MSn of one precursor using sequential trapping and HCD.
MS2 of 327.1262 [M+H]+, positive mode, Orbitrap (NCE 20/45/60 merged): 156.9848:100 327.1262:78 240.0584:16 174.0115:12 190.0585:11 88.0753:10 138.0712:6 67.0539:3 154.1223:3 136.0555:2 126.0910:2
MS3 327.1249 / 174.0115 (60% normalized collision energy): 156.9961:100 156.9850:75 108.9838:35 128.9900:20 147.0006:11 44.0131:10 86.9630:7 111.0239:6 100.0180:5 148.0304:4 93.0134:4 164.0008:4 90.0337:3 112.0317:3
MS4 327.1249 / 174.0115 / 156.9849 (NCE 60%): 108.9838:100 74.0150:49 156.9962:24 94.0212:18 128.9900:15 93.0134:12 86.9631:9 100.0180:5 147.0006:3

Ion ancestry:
C16H21ClFN2O2+, minus C9H15NO gives C7H6ClFNO+, minus H3N gives C7H3ClFO+
Which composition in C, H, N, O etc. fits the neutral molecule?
C16H20ClFN2O2
Top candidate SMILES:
O=C(NCC1(N2CCOCC2)CCC1)c1c(F)cccc1Cl
